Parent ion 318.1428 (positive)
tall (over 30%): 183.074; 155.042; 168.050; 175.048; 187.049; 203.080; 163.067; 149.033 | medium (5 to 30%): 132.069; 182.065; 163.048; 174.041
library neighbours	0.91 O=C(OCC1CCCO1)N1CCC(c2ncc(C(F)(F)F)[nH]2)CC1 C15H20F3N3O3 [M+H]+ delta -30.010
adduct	[M+H]+
formula	C14H18F3N3O2
precursor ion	C14H19F3N3O2+
fragments	187.049 C8H6F3N2+, 175.048 C7H6F3N2+, 168.050 C8H6F2N2+
smiles	O=C(OCC1CC1)N1CCC(c2ncc(C(F)(F)F)[nH]2)CC1
instrument	Bruker timsTOF Pro 2
collision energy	60 eV
ccs	169.0
